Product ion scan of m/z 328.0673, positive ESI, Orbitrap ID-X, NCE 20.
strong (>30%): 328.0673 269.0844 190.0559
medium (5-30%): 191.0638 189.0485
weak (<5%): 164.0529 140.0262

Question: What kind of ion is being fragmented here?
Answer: [M+H]+
Question: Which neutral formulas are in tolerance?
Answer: C17H14ClN3S (+1.0 ppm), C9H18ClN5O2S2 (+3.0 ppm), C7H6F5N9O (-4.7 ppm); 41 CHNOPSFCl formulas within 5 ppm
Question: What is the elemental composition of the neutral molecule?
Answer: C17H14ClN3S
Question: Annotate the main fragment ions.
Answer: 191.0638 C10H11N2S+; 190.0559 C10H10N2S+; 189.0485 C10H9N2S+
Question: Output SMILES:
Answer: c1(Cl)ccccc1C=NN=c1scc(C)n1-c1ccccc1
